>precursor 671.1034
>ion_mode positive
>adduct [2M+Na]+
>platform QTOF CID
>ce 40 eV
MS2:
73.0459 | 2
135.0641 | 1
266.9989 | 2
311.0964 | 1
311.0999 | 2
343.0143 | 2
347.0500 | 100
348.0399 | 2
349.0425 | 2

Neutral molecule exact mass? 324.0580. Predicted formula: C14H13FN2O4S. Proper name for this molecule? N-{2-fluoro-5-[(3-hydroxyphenyl)sulfamoyl]phenyl}acetamide. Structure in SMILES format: CC(=O)Nc1cc(S(=O)(=O)Nc2cccc(O)c2)ccc1F.
